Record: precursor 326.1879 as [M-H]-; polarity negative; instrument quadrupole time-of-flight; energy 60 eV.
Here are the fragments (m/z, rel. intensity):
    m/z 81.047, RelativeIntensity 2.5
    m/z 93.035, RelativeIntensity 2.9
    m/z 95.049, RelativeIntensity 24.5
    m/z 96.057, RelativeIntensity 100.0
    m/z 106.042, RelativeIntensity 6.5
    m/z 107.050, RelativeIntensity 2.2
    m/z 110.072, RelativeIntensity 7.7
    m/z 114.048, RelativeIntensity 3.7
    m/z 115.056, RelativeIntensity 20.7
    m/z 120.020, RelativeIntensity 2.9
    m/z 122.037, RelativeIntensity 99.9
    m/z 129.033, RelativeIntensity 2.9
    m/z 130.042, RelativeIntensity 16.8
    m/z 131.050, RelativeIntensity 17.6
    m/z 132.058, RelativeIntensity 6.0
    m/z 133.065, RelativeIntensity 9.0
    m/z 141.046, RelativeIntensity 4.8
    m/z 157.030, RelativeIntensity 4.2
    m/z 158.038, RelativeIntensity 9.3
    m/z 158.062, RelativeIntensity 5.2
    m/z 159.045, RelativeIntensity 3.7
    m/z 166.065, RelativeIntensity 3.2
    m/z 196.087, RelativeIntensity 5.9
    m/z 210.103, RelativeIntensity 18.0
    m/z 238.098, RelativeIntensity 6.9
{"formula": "C19H25N3O2", "groups": "amide; methoxy; benzene ring; pyrazole", "smiles": "COc1ccccc1C1CC1C(=O)Nc1cc(C)nn1C(C)(C)C", "name": "N-(1-tert-butyl-3-methyl-1H-pyrazol-5-yl)-2-(2-methoxyphenyl)cyclopropane-1-carboxamide"}
